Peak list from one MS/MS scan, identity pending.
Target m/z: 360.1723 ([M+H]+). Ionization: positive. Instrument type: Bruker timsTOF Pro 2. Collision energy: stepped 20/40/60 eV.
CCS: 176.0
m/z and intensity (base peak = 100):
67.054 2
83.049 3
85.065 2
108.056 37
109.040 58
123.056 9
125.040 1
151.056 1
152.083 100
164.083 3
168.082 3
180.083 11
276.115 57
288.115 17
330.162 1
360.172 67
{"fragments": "288.115 C15H15FN3O2+; 276.115 C14H15FN3O2+; 180.083 C10H11FNO+; 109.040 C5H5N2O+; 108.056 C5H6N3+; 83.049 C5H7O+", "formula": "C19H22FN3O3", "rdbe": "10", "smiles": "Cc1cn(C2CCOCC2)nc1C(=O)N1CCOc2ccc(F)cc2C1", "name": "7-fluoro-4-[4-methyl-1-(oxan-4-yl)-1H-pyrazole-3-carbonyl]-2,3,4,5-tetrahydro-1,4-benzoxazepine"}
